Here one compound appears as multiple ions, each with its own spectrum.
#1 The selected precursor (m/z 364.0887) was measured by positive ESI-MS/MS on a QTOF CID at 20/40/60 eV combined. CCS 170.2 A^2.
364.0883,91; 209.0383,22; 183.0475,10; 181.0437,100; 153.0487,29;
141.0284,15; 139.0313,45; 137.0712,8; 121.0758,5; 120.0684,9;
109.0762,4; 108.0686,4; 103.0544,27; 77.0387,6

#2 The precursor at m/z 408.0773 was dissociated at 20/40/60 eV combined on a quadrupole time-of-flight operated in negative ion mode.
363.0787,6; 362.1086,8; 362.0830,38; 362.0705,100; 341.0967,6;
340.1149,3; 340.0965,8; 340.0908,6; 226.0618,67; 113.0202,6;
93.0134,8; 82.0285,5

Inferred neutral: 363.0814 from 364.0887 as [M+H]+; 363.0791 from 408.0773 as [M+HCOO]-
- State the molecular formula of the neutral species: C17H18ClN3O2S
- What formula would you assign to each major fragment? from the [M+HCOO]- precursor, 363.0787 C17H18ClN3O2S-; 362.0705 C17H17ClN3O2S-; 82.0285 C4H4NO-
- Proposed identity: N-[2-(4-chlorophenyl)ethyl]-2-[2-(2-oxopyrrolidin-1-yl)-1,3-thiazol-4-yl]acetamide
- Give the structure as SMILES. O=C(Cc1csc(N2CCCC2=O)n1)NCCc1ccc(Cl)cc1
